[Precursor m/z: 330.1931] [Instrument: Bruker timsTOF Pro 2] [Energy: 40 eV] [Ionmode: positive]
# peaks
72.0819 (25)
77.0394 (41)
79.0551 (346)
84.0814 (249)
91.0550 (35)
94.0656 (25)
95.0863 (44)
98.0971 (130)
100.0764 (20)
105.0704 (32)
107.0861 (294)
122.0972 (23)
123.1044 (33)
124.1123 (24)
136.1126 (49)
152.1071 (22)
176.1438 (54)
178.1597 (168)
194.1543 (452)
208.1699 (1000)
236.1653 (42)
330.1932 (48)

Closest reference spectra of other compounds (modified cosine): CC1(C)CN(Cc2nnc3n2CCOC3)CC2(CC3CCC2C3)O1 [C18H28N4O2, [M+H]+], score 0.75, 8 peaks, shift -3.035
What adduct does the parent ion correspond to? [M+H]+
What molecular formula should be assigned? C17H23N5O2
Fragment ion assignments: 208.1699 C13H22NO+, 194.1543 C12H20NO+, 79.0551 C6H7+
IHD? 9
What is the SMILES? CC1(C)CN(C(=O)Cn2cnc(C#N)n2)CC2(CC3CCC2C3)O1
